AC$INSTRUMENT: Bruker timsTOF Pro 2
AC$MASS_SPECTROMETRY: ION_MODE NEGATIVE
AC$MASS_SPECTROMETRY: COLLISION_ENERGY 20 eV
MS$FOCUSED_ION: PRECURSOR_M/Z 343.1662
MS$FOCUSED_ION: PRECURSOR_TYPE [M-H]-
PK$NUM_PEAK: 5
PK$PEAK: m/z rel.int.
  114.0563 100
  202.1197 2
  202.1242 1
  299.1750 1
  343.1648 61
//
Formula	C19H24N2O4
Smiles	C(=O)(C1CCN(c2ccc(C(C)C)cc2)C1=O)N1CCC(C(=O)O)C1
